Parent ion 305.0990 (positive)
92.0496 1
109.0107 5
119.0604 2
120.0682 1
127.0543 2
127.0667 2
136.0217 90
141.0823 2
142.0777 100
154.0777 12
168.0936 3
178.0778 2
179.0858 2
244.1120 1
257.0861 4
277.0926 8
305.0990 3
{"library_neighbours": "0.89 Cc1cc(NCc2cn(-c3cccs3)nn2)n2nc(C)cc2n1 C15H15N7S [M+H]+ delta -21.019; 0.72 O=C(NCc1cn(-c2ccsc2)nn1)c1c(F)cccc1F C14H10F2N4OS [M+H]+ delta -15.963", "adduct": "[M+H]+", "neutral_mass": "304.0906", "candidate_formulas": "C10H20ClF2N2O2P (-0.6 ppm), C14H15F3O4 (-1.7 ppm), C9H21O9P (-2.0 ppm), C10H21ClO8 (-2.5 ppm), C13H13FN6S (+3.6 ppm); 28 CHNOPSFCl formulas within 5 ppm", "formula": "C13H13FN6S", "precursor_ion": "C13H14FN6S+", "fragments": "154.0777 C7H9FN3+; 142.0777 C6H9FN3+", "smiles": "c1ccc(-n2cc(CNc3ncnc(CC)c3F)nn2)s1", "instrument": "Orbitrap ID-X", "collision_energy": "NCE 30"}
